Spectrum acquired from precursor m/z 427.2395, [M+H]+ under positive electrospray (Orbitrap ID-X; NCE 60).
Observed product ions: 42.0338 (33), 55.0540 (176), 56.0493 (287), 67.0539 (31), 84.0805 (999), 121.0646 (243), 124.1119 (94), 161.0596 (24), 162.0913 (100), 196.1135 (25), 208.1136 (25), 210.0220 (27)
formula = C25H31FN2O3
smiles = O(C)c1cccc(CC(=O)N2CCC(N3CCC(Oc4ccccc4F)CC3)CC2)c1
